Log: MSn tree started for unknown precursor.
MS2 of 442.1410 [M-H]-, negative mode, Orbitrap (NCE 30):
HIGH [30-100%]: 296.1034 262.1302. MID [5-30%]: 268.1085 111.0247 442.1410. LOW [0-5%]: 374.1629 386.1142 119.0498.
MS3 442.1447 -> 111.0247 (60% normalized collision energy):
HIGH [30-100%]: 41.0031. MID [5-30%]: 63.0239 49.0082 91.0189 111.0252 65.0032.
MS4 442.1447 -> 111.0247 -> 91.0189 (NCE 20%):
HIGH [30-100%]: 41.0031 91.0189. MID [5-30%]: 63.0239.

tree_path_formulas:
C25H20N3O5- -(C16H17N3O5)-> C9H3-
What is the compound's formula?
C25H21N3O5
Predicted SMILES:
CC1Oc2ccc(NC(=O)c3cccc(NC(=O)C4Cc5ccccc5O4)c3)cc2NC1=O
